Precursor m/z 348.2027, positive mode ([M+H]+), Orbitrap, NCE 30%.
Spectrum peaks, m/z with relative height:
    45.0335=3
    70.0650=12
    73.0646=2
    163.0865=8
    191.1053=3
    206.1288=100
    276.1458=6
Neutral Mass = 347.1957
Precursor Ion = C17H26N5O3+
Formula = C17H25N5O3
Rdbe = 8
Smiles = CCOC(C)c1noc(CN2CCN(c3cncc(OC)c3)CC2)n1
